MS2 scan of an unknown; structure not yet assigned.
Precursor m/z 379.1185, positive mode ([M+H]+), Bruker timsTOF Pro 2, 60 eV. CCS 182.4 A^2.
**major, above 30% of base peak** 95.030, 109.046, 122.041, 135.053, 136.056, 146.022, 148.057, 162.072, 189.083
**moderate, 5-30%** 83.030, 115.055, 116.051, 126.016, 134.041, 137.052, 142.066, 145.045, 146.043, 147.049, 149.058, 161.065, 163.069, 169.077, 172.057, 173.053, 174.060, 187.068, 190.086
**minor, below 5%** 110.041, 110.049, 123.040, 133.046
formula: C18H14F4N4O
smiles: C(CNC(=O)c1cc(C(F)(F)F)ccn1)c1ccn(-c2ccc(F)cc2)n1
